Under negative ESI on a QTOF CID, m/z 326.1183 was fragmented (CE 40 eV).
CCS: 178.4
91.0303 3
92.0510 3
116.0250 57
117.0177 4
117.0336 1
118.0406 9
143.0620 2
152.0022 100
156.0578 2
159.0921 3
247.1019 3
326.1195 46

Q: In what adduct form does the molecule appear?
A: [M-H]-
Q: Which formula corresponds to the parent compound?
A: C17H18ClN5
Q: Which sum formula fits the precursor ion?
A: C17H17ClN5-
Q: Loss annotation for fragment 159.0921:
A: C7H6ClN3
Q: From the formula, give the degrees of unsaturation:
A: 11
Q: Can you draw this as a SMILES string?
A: CN1CCC(CNc2ncc(C#N)cc2Cl)C1c1cccnc1
Q: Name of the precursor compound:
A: 5-chloro-6-({[(2R,3S)-1-methyl-2-(pyridin-3-yl)pyrrolidin-3-yl]methyl}amino)pyridine-3-carbonitrile
